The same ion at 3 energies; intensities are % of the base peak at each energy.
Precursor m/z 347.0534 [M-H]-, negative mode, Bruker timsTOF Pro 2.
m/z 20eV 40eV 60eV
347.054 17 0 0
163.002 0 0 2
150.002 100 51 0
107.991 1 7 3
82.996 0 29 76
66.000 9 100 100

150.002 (C7H4NOS-) is most intense at low collision energy but is overtaken by 66.000 (C3NO-) at high collision energy.
{"fragments": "150.002 C7H4NOS-, 82.996 C4H3S-, 66.000 C3NO-", "formula": "C16H16N2O3S2", "smiles": "Cc1cc(S(C)(=O)=O)ccc1NCc1ncc(-c2cccs2)o1"}
